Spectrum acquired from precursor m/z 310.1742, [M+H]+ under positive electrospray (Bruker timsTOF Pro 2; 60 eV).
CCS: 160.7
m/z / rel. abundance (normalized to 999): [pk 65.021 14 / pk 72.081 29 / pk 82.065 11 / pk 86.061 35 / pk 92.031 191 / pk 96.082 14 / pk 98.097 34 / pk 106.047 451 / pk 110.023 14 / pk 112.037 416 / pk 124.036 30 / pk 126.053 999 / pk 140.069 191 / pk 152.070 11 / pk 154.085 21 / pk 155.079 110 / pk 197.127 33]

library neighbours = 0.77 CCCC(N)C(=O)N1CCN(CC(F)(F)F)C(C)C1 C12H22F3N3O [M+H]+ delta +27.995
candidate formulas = C13H22F3N3O2 (+1.7 ppm), C16H24FN3S (-1.9 ppm), C10H23N5O6 (+6.8 ppm); 19 CHNOPSFCl formulas within 10 ppm
formula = C13H22F3N3O2
groups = amide; tertiary amine; trifluoromethyl
smiles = C1CN(CC(F)(F)F)CC(C)CN1C(=O)C(C)NC(C)=O
